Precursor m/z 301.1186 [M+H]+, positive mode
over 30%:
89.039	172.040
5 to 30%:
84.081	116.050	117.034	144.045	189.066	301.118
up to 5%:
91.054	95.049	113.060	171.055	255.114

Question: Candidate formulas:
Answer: C16H16N2O4 (+1.1 ppm), C9H22ClN4O3P (-1.6 ppm), C12H23F2O2PS (-3.7 ppm); 42 CHNOPSFCl formulas within 10 ppm
Question: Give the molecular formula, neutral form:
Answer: C16H16N2O4
Question: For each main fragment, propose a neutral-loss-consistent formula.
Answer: 189.066 C10H9N2O2+; 172.040 C10H6NO2+; 144.045 C9H6NO+; 116.050 C8H6N+; 89.039 C7H5+
Question: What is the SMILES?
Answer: CC(NC(=O)c1ccc(-c2cnco2)cc1)(C(=O)O)C1CC1
Question: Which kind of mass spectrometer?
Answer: Bruker timsTOF Pro 2
Question: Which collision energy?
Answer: stepped 20/40/60 eV
Question: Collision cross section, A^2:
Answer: 170.2
